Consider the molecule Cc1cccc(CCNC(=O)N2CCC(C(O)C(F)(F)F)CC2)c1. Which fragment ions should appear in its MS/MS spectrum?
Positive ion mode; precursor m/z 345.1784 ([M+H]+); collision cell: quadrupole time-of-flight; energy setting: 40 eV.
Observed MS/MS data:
#1 184.095 : 100.0 (C7H13F3NO+)
#2 149.058 : 41.6 (C7H8F3+)
#3 129.052 : 40.8 (C7H7F2+)
#4 172.057 : 34.2
#5 150.053 : 30.8 (C6H7F3N+)
#6 210.074 : 27.0 (C8H11F3NO2+)
#7 109.045 : 22.5
#8 119.086 : 21.2 (C9H11+)
#9 168.064 : 13.0 (C6H9F3NO+)
#10 99.061 : 7.9
#11 85.045 : 7.4
#12 127.036 : 7.2
#13 192.063 : 5.4 (C8H9F3NO+)
#14 167.069 : 5.2 (C7H10F3O+)
#15 91.054 : 4.4 (C7H7+)
#16 166.085 : 4.3 (C7H11F3N+)
